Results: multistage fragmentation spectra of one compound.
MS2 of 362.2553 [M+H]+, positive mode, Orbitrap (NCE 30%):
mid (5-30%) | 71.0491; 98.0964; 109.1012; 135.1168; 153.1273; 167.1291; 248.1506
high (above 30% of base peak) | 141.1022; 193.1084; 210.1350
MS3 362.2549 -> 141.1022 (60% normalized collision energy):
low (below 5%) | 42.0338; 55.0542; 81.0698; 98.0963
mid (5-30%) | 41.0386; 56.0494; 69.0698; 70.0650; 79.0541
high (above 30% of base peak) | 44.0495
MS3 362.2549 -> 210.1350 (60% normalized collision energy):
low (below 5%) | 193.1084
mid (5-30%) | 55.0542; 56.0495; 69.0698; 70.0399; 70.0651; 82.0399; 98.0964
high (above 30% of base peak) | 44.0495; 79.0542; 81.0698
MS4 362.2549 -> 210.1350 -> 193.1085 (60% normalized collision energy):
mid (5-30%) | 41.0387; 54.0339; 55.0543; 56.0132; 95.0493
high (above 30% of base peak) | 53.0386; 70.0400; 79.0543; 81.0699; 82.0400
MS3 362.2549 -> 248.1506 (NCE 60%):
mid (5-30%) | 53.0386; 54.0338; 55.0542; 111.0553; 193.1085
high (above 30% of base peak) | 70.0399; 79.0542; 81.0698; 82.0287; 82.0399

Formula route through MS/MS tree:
C19H32N5O2+ -(C12H19N3O)-> C7H13N2O+
C19H32N5O2+ -(C10H16O)-> C9H16N5O+ -(H3N)-> C9H13N4O+
C19H32N5O2+ -(C7H14O)-> C12H18N5O+
- Proposed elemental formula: C19H31N5O2
- Write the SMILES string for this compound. O=C(NC1CCOC2(CCCCC2)C1)N1CCCC(Cn2ccnn2)C1
- Putative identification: N-{1-oxaspiro[5.5]undecan-4-yl}-3-[(1H-1,2,3-triazol-1-yl)methyl]piperidine-1-carboxamide
